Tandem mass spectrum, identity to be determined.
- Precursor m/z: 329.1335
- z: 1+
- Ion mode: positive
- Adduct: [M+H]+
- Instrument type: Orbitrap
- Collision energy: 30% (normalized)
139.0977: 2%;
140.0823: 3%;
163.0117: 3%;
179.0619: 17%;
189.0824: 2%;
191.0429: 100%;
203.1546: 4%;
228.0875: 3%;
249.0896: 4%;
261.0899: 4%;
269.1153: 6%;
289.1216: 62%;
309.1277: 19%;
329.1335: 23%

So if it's [M+H]+, the molecule itself is 329.1335 - 1.0073 = 328.1262 Da.
Q: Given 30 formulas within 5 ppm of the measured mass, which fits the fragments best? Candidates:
C13H15F3N6O +0.9 ppm, 66%
C10H16F4N6O2 -2.6 ppm, 51%
C11H20F3N4O2P -4.2 ppm, 52%
We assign C13H15F3N6O, which fits the MS/MS peaks best (+0.9 ppm; RDBE = 8).
Main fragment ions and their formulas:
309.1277 C13H15F2N6O+, loss of hydrogen fluoride (FH)
289.1216 C13H14FN6O+, loss of F2H2
269.1153 C13H13N6O+, loss of F3H3
261.0899 C11H10FN6O+, loss of C2H6F2
249.0896 C10H10FN6O+, loss of C3H6F2
191.0429 C7H6F3N2O+, loss of C6H10N4
163.0117 C5H2F3N2O+, loss of C8H14N4
Cleavage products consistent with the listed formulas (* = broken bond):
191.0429 *C(=O)c1cn(CC)nc1C(F)(F)F
163.0117 *C(=O)c1cn(*)nc1C(F)(F)F
Spectrum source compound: FC(F)(F)c1nn(CC)cc1C(=O)Nc1nnc(C)n1C1CC1, C13H15F3N6O.
